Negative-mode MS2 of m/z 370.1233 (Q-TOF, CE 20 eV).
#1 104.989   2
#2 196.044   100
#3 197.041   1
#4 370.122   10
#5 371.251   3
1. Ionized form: [M-H]-
2. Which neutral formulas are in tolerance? C19H21N3O3S (+0.6 ppm), C9H19F6N7S (-5.7 ppm), C18H24Cl2FN3 (-6.9 ppm), C15H25Cl2F2N3O (-10.0 ppm); 92 CHNOPSFCl formulas within 10 ppm
3. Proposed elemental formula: C19H21N3O3S
4. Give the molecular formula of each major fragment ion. 196.044 C9H10NO2S-
5. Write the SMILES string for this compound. CCc1ccc(-c2noc(C(C)NS(=O)(=O)Cc3ccccc3)n2)cc1
